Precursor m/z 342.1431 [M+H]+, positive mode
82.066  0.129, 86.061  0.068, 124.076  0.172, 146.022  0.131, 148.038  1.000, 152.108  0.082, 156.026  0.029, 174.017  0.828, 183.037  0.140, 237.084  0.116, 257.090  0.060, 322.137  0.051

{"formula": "C16H18F3N3O2", "precursor_ion": "C16H19F3N3O2+", "fragments": "322.137 C16H18F2N3O2+, 257.090 C12H12F3N2O+, 183.037 C8H5F2N2O+, 174.017 C7H3F3NO+, 148.038 C6H5F3N+, 146.022 C6H3F3N+, 86.061 C4H8NO+, 82.066 C5H8N+", "groups": "amide, lactam, pyridine, piperidine, trifluoromethyl", "smiles": "O=C(c1ccncc1C(F)(F)F)N1CCC(N2CCCC2=O)CC1", "instrument": "Bruker timsTOF Pro 2", "collision_energy": "40 eV", "ccs": "176.4"}
